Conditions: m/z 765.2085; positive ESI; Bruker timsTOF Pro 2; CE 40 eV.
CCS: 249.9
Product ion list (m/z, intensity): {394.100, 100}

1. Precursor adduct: [2M+Na]+
2. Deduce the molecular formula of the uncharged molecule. C16H16F3N3O4
3. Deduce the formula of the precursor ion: C32H32F6N6NaO8+
